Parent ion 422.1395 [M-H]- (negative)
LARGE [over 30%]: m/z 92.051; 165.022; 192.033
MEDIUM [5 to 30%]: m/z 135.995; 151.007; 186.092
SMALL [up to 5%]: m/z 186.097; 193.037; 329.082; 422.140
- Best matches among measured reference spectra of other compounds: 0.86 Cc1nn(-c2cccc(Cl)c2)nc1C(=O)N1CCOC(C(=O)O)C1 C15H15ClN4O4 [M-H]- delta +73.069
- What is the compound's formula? C22H22ClN5O2
- Peak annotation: 329.082 C16H14ClN4O2-; 192.033 C9H7ClN3-; 186.092 C12H12NO-; 92.051 C6H6N-
- Product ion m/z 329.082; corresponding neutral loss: C6H7N
- Functional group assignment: amide; benzene ring; piperidine; aryl chloride
- Please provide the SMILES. Cc1nn(-c2cccc(Cl)c2)nc1C(=O)N1CCC(C(=O)Nc2ccccc2)CC1
- Instrument: Bruker timsTOF Pro 2
- CE: 40 eV
- Collision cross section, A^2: 215.3
